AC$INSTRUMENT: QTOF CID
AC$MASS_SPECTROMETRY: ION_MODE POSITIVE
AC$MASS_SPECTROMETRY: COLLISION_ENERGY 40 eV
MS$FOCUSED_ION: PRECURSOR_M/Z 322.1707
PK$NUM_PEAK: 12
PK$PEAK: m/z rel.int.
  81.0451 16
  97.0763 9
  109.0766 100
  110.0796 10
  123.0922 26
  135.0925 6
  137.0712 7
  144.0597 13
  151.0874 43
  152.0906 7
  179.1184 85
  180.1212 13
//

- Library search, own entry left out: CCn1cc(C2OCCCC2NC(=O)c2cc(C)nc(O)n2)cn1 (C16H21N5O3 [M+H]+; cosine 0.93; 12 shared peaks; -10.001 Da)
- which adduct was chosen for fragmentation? [M+H]+
- Calc. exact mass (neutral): 321.1623
- Formula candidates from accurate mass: C15H29ClNO2P (+3.1 ppm), C15H23N5OS (+3.4 ppm), C12H21F2N5O3 (+6.8 ppm), C10H23F4N5S (+7.5 ppm), C19H25ClFN (-7.9 ppm); 26 CHNOPSFCl formulas within 10 ppm
- State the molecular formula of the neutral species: C15H23N5OS
- Which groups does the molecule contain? pyrazole
- Exam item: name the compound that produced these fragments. N-[(2R,3S)-2-(1-ethyl-1H-pyrazol-4-yl)oxan-3-yl]-3-(propan-2-yl)-1,2,4-thiadiazol-5-amine
- Connectivity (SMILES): CCn1cc(C2OCCCC2Nc2nc(C(C)C)ns2)cn1
